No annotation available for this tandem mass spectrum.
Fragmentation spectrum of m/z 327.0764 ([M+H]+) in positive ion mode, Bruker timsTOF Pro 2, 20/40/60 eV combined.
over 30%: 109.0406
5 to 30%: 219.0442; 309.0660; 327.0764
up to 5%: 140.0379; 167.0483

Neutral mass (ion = [M+H]+): 327.0764 - 1.0073 = 326.0691 Da.
Candidate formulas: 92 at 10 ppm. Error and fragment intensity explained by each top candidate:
C20H10N2O3 -0.1 ppm, 100%
C12H11F5N2O3 +0.4 ppm, 100%
C10H8F2N8O3 +1.2 ppm, 100%
C15H11ClN6O +2.6 ppm, 100%
Fragment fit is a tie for C15H11ClN6O and C20H10N2O3. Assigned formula C15H11ClN6O (+2.6 ppm, RDBE 13).
Proposed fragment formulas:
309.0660 C15H10ClN6+, loss of water (H2O)
219.0442 C10H8ClN4+, loss of C5H4N2O
Fragment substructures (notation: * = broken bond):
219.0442 *Nc1ccn(-c2ccc(C#N)cc2Cl)n1
This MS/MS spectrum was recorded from Cc1cc(C(=O)Nc2ccn(-c3ccc(C#N)cc3Cl)n2)[nH]n1, which has the formula C15H11ClN6O.
